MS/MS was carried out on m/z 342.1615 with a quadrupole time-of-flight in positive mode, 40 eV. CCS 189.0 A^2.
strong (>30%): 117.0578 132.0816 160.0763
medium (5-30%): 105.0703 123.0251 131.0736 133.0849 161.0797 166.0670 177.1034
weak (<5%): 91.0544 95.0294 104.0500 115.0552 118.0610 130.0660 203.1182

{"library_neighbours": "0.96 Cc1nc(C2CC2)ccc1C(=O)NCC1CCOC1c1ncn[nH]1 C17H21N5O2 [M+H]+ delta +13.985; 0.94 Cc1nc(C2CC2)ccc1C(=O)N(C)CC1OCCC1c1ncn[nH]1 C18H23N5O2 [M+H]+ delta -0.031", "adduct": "[M+H]+", "formula": "C19H20FN3O2", "precursor_ion": "C19H21FN3O2+", "fragments": "166.0670 C9H9FNO+; 123.0251 C7H4FO+; 117.0578 C8H7N+", "smiles": "C1CC1c1ccc(C(=O)NCCNC(=O)c2ccc(F)cc2)c(C)n1"}
